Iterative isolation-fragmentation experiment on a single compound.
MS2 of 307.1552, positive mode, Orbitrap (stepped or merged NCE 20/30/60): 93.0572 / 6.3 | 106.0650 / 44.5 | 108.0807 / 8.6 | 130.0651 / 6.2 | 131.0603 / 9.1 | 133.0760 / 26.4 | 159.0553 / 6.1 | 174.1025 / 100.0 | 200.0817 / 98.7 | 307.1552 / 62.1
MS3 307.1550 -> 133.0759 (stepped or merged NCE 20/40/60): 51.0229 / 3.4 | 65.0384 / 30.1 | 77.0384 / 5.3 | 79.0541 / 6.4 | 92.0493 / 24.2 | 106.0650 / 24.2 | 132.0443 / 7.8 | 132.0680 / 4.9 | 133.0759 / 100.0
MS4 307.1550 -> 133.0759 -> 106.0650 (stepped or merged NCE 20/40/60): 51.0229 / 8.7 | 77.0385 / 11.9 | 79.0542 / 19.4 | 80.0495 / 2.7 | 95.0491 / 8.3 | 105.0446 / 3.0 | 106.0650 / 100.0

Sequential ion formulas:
C18H19N4O+ -(C10H10N2O)-> C8H9N2+ -(CHN)-> C7H8N+
Adduct: [M+H]+
Provide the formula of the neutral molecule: C18H18N4O
So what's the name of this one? N-(4-methylphenyl)-N'-(3-methyl-1-phenyl-1H-pyrazol-5-yl)urea
Deduced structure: Cc1ccc(NC(=O)Nc2cc(C)nn2-c2ccccc2)cc1
